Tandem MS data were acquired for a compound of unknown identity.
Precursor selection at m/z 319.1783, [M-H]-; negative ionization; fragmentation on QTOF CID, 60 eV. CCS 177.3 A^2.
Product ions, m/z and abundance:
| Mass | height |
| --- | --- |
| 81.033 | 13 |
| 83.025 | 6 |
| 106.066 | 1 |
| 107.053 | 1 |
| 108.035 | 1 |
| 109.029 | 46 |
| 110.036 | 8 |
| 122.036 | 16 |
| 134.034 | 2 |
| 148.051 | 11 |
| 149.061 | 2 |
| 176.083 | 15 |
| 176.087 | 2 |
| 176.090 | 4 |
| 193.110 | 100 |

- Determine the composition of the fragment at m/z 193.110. C9H13N4O-
- Mass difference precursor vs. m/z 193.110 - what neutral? C7H10O2
- Write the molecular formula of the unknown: C16H24N4O3
- Which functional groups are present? amide, alcohol, aniline nitrogen, piperidine
- Which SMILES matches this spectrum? O=C(CC1(O)CCCC1)NC1CCCN(c2ncc[nH]c2=O)C1
